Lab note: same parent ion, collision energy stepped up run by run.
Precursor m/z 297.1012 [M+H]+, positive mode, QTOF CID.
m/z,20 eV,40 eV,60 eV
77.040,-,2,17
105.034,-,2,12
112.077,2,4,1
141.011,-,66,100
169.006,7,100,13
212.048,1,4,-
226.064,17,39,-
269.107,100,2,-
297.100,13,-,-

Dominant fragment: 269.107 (C13H18ClN2O2+) at low energy, 141.011 (C7H6ClO+) at high energy.
- Note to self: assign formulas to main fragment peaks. 269.107 C13H18ClN2O2+, 226.064 C11H13ClNO2+, 169.006 C8H6ClO2+, 141.011 C7H6ClO+, 105.034 C7H5O+, 77.040 C6H5+
- Molecular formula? C14H17ClN2O3
- Assigned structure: c1cc(CN2CCNC(=O)C2(C)C)cc(Cl)c1C(=O)O
